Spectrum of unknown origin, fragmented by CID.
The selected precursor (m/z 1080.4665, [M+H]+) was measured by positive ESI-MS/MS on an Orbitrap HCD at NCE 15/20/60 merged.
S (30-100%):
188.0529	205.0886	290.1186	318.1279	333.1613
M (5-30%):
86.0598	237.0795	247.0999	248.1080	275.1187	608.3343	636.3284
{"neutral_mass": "1079.4593", "precursor_ion": "C57H71ClN7O10S+", "fragments": "188.0529 C11H10NS+, 86.0598 C4H8NO+", "formula": "C57H70ClN7O10S", "rdbe": "26", "groups": "amide; alcohol; aniline nitrogen; benzene ring; pyrrolidine; thiazole; aryl chloride", "smiles": "CC(=O)N1c2ccc(-c3ccc(C(=O)NCCOCCOCCOCCOCC(=O)NC(C(=O)N4CC(O)CC4C(=O)NCc4ccc(-c5scnc5C)cc4)C(C)(C)C)cc3)cc2C(Nc2ccc(Cl)cc2)CC1C", "name": "MZP-55"}
